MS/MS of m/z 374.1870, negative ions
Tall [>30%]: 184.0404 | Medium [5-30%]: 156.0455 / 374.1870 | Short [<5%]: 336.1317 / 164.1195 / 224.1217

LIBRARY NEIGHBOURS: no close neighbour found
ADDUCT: [M-H]-
CANDIDATE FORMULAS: C23H25N3O2 (-1.1 ppm), C18H26ClN7 (+1.2 ppm), C10H24F3N9O3 (-3.0 ppm), C20H26FN3O3 (-4.1 ppm), C16H30FN5S2 (+4.3 ppm); 27 CHNOPSFCl formulas within 5 ppm
FORMULA: C23H25N3O2
FRAGMENTS: 184.0404 C11H6NO2-; 156.0455 C10H6NO-
RDBE: 13
SMILES: C(CN1CCN(C(=O)Cc2cc3ccccc3[nH]c2=O)CC1)c1ccccc1
INSTRUMENT: Orbitrap ID-X, MSn scans merged into one pseudo-MS2
COLLISION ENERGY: stepped or merged NCE 20/30/40/60
